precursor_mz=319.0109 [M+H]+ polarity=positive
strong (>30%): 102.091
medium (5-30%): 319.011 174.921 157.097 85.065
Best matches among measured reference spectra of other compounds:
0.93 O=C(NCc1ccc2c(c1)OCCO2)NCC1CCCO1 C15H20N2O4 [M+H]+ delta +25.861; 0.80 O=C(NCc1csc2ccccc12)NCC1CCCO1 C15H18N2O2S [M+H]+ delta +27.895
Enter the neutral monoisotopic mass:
318.0038
Anyone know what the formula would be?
C11H15BrN2O2S
Write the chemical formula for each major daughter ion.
174.921 C5H4BrS+; 157.097 C7H13N2O2+; 102.091 C5H12NO+; 85.065 C5H9O+
What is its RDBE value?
5
Structural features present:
urea, thiophene, aryl bromide
Compound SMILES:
O1CCCC1CNC(=O)NCc1ccc(Br)s1
Instrument:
Orbitrap ID-X
Which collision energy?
NCE 15%
